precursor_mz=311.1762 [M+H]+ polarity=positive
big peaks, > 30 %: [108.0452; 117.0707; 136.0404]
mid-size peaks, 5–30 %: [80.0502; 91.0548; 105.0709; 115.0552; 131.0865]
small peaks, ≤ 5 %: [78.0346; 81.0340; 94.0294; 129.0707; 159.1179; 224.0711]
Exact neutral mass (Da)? 310.1681. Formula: C19H22N2O2. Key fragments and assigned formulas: 136.0404 C7H6NO2+; 131.0865 C10H11+; 117.0707 C9H9+; 108.0452 C6H6NO+; 80.0502 C5H6N+. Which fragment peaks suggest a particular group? 91.0548 = benzyl/tropylium. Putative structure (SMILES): O=C(NCC1CCc2ccccc2CC1)c1ncoc1C1CC1. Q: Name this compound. 5-cyclopropyl-N-({6,7,8,9-tetrahydro-5H-benzo[7]annulen-7-yl}methyl)-1,3-oxazole-4-carboxamide. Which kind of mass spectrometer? Bruker timsTOF Pro 2. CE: 40 eV. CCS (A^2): 175.1.
